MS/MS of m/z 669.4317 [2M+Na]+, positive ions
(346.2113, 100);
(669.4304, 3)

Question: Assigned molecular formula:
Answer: C17H29N3O3
Question: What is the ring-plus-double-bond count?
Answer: 5
Question: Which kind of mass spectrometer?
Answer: Bruker timsTOF Pro 2
Question: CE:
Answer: 20 eV
Question: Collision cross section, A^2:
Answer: 261.4
